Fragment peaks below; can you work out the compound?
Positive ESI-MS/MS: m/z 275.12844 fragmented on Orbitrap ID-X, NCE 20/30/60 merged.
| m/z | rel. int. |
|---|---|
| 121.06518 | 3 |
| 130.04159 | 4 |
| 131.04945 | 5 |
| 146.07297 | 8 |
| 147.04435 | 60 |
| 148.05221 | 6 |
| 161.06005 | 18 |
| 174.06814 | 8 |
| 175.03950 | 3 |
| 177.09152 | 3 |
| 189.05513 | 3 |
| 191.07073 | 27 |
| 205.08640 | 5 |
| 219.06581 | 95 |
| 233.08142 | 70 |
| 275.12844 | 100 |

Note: [M+H]+ assumed; M = 275.12844 - 1.0073 = 274.1212 Da.
Even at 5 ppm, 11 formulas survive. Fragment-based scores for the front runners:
C9H18N6O2S -0.1 ppm, 3%
C8H20ClFN4O3 +1.3 ppm, 54%
C7H20FN4O4P +2.0 ppm, 92%
C16H18O4 +2.4 ppm, 100%
C14H20F2OS +3.2 ppm, 67%
Going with C16H18O4 here - most fragments fit it, +2.4 ppm off, RDBE 8.
Fragment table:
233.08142 C13H13O4+, loss of C3H6
205.08640 C12H13O3+, loss of C4H6O
161.06005 C10H9O2+, loss of C6H10O2
148.05221 C9H8O2+, loss of C7H11O2
147.04435 C9H7O2+, loss of C7H12O2
131.04945 C9H7O+, loss of C7H12O3
130.04159 C9H6O+, loss of C7H13O3
Biosynthetic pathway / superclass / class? Shikimates and Phenylpropanoids > Coumarins > Simple coumarins
Structure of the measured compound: Rutacultin, C16H18O4, c1(OC)cc2cc(C(C)(C)C=C)c(=O)oc2cc1OC.
